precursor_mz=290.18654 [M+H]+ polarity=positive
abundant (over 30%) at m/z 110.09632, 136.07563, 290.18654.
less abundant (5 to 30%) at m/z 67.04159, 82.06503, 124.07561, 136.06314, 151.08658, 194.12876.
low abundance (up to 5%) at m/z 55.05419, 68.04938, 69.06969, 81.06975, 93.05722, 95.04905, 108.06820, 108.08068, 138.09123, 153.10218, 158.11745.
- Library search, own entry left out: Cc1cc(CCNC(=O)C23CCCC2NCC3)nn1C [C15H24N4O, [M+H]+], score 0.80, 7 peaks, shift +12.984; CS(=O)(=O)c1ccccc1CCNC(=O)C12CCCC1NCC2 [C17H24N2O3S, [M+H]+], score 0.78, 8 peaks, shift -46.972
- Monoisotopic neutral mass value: 289.1790
- Formulas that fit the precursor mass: C16H23N3O2 (+0.8 ppm), C9H23N9S (-1.6 ppm), C13H24FN3O3 (-3.1 ppm), C11H24ClN7 (+3.8 ppm), C14H28NO3P (-4.9 ppm)
- What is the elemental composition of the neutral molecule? C16H23N3O2
- What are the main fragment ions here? 194.12876 C10H16N3O+, 151.08658 C8H11N2O+, 136.07563 C8H10NO+, 110.09632 C7H12N+, 82.06503 C5H8N+
- Resolved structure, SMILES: COc1cc(CCNC(=O)C23CCCC2NCC3)ccn1
- MS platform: Orbitrap ID-X, MSn scans merged into one pseudo-MS2
- CE: stepped or merged NCE 20/30/40/45/60
